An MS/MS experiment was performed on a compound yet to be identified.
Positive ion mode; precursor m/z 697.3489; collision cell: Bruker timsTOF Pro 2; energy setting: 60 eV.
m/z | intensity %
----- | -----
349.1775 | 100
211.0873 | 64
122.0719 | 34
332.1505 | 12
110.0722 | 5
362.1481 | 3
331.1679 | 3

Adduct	[2M+H]+
Formula	C19H20N6O
Smiles	O=C(NCc1nnc2n1CCC2)c1cc(C2CC2)nn1-c1ccccc1
Name	3-cyclopropyl-1-phenyl-N-({5H,6H,7H-pyrrolo[2,1-c][1,2,4]triazol-3-yl}methyl)-1H-pyrazole-5-carboxamide
